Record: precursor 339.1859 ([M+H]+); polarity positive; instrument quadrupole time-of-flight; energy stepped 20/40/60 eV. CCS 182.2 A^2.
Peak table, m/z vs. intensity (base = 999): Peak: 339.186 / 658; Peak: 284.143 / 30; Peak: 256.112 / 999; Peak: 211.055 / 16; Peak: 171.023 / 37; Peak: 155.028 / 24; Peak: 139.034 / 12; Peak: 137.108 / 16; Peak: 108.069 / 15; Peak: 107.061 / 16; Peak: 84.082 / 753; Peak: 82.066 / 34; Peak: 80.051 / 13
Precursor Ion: C16H27N4O2S+
Fragments: 284.143 C13H22N3O2S+, 256.112 C11H18N3O2S+, 84.082 C5H10N+, 82.066 C5H8N+
Diagnostic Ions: 84.082 = tetrahydropyridinium (piperidine type)
Formula: C16H26N4O2S
Rdbe: 6
Smiles: CCn1nc(C2CC2)cc1S(=O)(=O)N(C1CCNCC1)C1CC1
